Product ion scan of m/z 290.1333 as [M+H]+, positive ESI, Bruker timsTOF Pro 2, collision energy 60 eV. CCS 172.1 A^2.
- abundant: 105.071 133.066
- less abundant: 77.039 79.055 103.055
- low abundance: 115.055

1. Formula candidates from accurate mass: C15H19N3OS (+3.9 ppm), C11H19N3O6 (-4.7 ppm), C17H17F2NO (-6.2 ppm), C12H17F2N3O3 (+7.7 ppm), C8H16FN9S (+9.3 ppm); 27 CHNOPSFCl formulas within 10 ppm
2. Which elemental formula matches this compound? C15H19N3OS
3. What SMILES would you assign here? C(C)CCc1nnc(NCc2ccc3c(c2)CCO3)s1
4. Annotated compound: 5-butyl-N-[(2,3-dihydro-1-benzofuran-5-yl)methyl]-1,3,4-thiadiazol-2-amine
